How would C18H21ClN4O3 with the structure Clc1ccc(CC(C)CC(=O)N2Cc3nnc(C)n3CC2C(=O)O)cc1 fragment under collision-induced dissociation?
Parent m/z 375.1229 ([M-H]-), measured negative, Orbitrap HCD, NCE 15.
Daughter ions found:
137.0828 20 C6H9N4-
181.0726 5 C7H9N4O2-
236.0842 21 C13H15ClNO-
331.1326 100 C17H20ClN4O-
375.1228 22 C18H20ClN4O3-
